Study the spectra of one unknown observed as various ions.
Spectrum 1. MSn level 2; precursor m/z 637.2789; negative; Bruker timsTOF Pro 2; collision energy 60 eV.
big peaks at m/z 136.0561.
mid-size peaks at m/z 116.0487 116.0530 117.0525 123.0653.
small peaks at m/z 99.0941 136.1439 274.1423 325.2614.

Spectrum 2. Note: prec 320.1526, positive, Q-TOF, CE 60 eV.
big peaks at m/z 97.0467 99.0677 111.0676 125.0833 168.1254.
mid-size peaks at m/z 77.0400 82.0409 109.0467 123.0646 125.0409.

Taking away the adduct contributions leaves 319.1431 from 637.2789 as [2M-H]-, 319.1453 from 320.1526 as [M+H]+.
{"formula": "C15H18FN5O2", "fragments": "from the [2M-H]- precursor, 136.0561 C8H7FN-, 116.0487 C8H6N-", "smiles": "Cn1cnnc1N1CCN(C(C(=O)O)c2ccccc2F)CC1", "name": "2-(2-fluorophenyl)-2-[4-(4-methyl-4H-1,2,4-triazol-3-yl)piperazin-1-yl]acetic acid"}
